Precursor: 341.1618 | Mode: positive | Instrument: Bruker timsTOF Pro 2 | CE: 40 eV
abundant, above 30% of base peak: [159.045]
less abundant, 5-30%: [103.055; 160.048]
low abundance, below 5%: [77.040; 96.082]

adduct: [M+H]+
neutral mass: 340.1535
formula: C18H20N4O3
precursor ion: C18H21N4O3+
smiles: c12ccc(C)cc1cc(C(=O)N1CCCC(O)(Cn3ccnn3)C1)o2
name: 1-(5-methyl-1-benzofuran-2-carbonyl)-3-[(1H-1,2,3-triazol-1-yl)methyl]piperidin-3-ol
